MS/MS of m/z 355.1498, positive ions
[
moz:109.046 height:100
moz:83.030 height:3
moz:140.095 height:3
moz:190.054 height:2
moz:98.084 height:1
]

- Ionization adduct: [M+H]+
- Which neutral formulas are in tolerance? C10H23FN8OS2 (+1.4 ppm), C17H23FN2O3S (+3.3 ppm), C11H23ClF4N4O2 (-5.8 ppm), C12H21F3N6OS (-6.9 ppm); 73 CHNOPSFCl formulas within 10 ppm
- Identify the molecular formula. C17H23FN2O3S
- Structure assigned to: 2-(cyclopropanesulfonyl)-1-{4-[(4-fluorophenyl)methyl]-1,4-diazepan-1-yl}ethan-1-one
- Best-matching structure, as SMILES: O=C(CS(=O)(=O)C1CC1)N1CCCN(Cc2ccc(F)cc2)CC1
- MS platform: Bruker timsTOF Pro 2
- Which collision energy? 40 eV
- CCS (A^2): 177.0
